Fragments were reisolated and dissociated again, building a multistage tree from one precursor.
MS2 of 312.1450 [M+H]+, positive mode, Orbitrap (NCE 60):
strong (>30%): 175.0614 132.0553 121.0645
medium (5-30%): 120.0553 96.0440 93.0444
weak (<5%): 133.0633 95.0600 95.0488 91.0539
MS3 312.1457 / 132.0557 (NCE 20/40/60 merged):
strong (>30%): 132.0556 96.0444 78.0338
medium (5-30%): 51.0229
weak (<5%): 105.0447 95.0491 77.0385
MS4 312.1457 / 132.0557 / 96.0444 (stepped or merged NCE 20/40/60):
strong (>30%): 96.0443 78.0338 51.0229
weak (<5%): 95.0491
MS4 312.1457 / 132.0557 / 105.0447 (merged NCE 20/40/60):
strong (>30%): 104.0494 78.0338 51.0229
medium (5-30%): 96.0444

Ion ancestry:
C16H18N5O2+, minus C9H12N2O2 gives C7H6N3+, minus CHN gives C6H5N2+
Q: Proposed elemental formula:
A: C16H17N5O2
Q: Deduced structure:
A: COc1ccc(CNC(=O)NCc2nnc3ccccn23)cc1
